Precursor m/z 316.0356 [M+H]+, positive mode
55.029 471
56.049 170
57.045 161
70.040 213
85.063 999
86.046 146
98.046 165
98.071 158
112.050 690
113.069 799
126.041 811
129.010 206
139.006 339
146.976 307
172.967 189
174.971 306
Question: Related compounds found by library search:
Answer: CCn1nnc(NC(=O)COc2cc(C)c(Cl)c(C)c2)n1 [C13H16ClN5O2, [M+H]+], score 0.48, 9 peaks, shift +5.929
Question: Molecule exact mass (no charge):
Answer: 315.0290
Question: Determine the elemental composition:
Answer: C11H11Cl2N5O2
Question: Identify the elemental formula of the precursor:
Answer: C11H12Cl2N5O2+
Question: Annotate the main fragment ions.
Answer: 174.971 C7H5Cl2O+, 146.976 C6H5Cl2+, 129.010 C6H6ClO+, 126.041 C3H4N5O+, 113.069 C3H7N5+
Question: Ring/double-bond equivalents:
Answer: 8
Question: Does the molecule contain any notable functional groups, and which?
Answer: amide, benzene ring, aryl chloride
Question: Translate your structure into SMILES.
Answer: c1cc(OCC(=O)Nc2nnn(CC)n2)c(Cl)cc1Cl
Question: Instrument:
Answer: Orbitrap ID-X
Question: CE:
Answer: NCE 60
